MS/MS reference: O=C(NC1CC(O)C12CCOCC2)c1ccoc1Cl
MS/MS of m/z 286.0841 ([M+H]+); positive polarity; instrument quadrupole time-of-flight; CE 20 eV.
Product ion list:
# high (above 30% of base peak)
123.0811 [C8H11O+]; 128.9744 [C5H2ClO2+]; 146.0010 [C5H5ClNO2+]; 268.0742 [C13H15ClNO3+]; 286.0846 [C13H17ClNO4+]
# mid (5-30%)
93.0705 [C7H9+]; 95.0862 [C7H11+]; 105.0704 [C8H9+]; 158.0015 [C6H5ClNO2+]; 238.0633 [C12H13ClNO2+]
# low (below 5%)
122.0965 [C8H12N+]; 172.0170 [C7H7ClNO2+]; 250.0628 [C13H13ClNO2+]
